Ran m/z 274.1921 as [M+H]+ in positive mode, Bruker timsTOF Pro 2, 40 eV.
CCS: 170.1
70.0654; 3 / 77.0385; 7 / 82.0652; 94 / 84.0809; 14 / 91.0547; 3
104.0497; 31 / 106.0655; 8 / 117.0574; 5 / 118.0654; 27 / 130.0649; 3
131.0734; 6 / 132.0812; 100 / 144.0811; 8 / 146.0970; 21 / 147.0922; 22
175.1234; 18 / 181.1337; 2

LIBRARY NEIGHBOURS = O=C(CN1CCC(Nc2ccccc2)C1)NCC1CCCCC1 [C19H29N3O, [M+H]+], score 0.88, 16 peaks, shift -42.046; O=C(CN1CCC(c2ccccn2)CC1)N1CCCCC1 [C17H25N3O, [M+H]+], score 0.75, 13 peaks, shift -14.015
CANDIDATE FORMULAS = C16H23N3O (+2.6 ppm), C14H28NO2P (-3.4 ppm), C13H27N3OS (-9.7 ppm); 7 CHNOPSFCl formulas within 10 ppm
FORMULA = C16H23N3O
FRAGMENTS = 175.1234 C11H15N2+; 147.0922 C9H11N2+; 146.0970 C10H12N+; 132.0812 C9H10N+; 118.0654 C8H8N+; 104.0497 C7H6N+; 84.0809 C5H10N+; 82.0652 C5H8N+
SMILES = O=C(CN1CCC(Nc2ccccc2)C1)NCC1CC1
